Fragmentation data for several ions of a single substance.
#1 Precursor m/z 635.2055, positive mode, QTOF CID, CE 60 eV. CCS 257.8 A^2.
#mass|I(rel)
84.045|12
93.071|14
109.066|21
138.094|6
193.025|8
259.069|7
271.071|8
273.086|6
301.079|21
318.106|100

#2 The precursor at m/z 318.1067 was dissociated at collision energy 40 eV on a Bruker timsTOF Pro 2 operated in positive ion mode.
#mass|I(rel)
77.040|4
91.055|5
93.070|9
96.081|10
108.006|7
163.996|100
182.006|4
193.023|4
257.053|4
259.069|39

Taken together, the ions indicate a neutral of 317.0991 from 635.2055 as [2M+H]+, 317.0994 from 318.1067 as [M+H]+.
{"formula": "C13H14F3N3O3", "fragments": "from the [2M+H]+ precursor, 318.106 C13H15F3N3O3+, 259.069 C11H10F3N2O2+, 84.045 C4H6NO+", "name": "6-[2-(trifluoromethyl)-1,3-oxazole-4-carbonyl]-decahydro-1,6-naphthyridin-2-one", "smiles": "C1CN(C(=O)c2coc(C(F)(F)F)n2)CC2CCC(=O)NC12"}
